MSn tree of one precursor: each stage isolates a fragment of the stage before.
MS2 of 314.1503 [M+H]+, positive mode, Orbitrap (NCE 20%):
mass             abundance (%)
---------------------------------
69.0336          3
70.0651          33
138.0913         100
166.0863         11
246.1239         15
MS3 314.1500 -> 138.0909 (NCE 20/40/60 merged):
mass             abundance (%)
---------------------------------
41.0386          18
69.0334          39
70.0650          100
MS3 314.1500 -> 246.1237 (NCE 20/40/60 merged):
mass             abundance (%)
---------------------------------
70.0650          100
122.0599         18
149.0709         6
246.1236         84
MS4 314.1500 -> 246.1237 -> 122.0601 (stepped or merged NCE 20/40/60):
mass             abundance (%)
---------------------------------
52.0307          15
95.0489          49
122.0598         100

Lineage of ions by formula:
C17H20N3O3+ -(C9H8N2O2)-> C8H12NO+
C17H20N3O3+ -(C4H4O)-> C13H16N3O2+ -(C6H8N2O)-> C7H8NO+
Formula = C17H19N3O3
Smiles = COc1ccc(-c2noc(C3CCCN3C(=O)C3CC3)n2)cc1
Name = 5-(1-CYCLOPROPANECARBONYLPYRROLIDIN-2-YL)-3-(4-METHOXYPHENYL)-1,2,4-OXADIAZOLE
